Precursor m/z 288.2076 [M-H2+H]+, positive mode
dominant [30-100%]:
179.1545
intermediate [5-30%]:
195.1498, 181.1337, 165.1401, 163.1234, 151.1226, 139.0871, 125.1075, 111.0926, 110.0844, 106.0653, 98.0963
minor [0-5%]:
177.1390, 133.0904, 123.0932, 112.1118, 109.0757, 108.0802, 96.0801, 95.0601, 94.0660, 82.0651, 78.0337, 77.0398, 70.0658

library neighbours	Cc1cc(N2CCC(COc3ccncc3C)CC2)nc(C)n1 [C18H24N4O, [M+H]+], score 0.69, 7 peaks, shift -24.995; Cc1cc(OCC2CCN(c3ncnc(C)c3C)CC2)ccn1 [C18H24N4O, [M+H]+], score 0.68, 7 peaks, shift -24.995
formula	C17H27N3O
smiles	CN(C(=O)CCc1ccncc1)C(C)(C)CN1CCCC1
instrument	Bruker timsTOF Pro 2
collision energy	60 eV
ccs	165.2
